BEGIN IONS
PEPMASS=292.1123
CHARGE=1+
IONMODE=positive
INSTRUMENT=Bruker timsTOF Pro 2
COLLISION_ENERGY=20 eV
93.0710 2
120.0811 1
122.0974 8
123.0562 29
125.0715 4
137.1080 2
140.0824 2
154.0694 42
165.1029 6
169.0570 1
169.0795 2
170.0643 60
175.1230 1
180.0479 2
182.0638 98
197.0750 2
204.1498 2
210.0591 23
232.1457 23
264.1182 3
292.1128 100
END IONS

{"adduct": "[M+H]+", "candidate_formulas": "C12H22NO3PS (-2.7 ppm), C14H17N3O2S (+3.0 ppm), C9H15F2N7S (-9.4 ppm); 35 CHNOPSFCl formulas within 10 ppm", "formula": "C14H17N3O2S", "fragments": "182.0638 C9H12NOS+, 170.0643 C8H12NOS+, 154.0694 C8H12NS+, 125.0715 C6H9N2O+, 123.0562 C6H7N2O+", "groups": "thiazole", "smiles": "O=c1sc2c(n1Cc1nc(C3CC3)no1)CCCCC2"}
